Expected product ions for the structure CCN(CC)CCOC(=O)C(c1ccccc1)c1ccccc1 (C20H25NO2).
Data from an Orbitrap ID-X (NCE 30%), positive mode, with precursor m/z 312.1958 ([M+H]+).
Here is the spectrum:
72.081	54
100.112	910
118.123	83
167.086	999
239.107	705
312.197	173
